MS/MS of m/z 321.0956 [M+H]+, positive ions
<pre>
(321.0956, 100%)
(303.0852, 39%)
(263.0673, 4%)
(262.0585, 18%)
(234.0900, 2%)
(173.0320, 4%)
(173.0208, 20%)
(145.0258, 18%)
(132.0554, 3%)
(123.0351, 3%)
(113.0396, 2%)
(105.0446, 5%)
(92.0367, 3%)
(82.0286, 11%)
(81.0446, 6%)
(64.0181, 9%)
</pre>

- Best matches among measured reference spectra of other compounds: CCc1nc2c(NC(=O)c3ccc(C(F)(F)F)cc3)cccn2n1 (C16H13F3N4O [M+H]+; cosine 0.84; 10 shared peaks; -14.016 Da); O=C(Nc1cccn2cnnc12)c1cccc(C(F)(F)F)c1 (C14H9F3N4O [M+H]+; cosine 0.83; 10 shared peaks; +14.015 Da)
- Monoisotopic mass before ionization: 320.0885
- Which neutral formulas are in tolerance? C15H11F3N4O (-0.5 ppm), C11H20Cl2F2N2O2 (+4.2 ppm), C12H12N6O5 (+4.4 ppm); 40 CHNOPSFCl formulas within 5 ppm
- Best-fit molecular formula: C15H11F3N4O
- What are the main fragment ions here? 303.0852 C15H10F3N4+; 173.0208 C8H4F3O+; 145.0258 C7H4F3+
- What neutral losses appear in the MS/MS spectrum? H2O (water) to 303.0852
- State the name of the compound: N-{2-METHYL-[1,2,4]TRIAZOLO[1,5-A]PYRIDIN-8-YL}-3-(TRIFLUOROMETHYL)BENZAMIDE
- Proposed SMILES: Cc1nc2c(NC(=O)c3cccc(C(F)(F)F)c3)cccn2n1
- Instrument: Orbitrap ID-X, MSn scans merged into one pseudo-MS2
- Which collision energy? stepped or merged NCE 15/20/30/40/60
